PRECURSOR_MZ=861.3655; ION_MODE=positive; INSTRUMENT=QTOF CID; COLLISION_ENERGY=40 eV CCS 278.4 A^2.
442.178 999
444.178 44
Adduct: [2M+Na]+
Formula: C21H29N3O4S
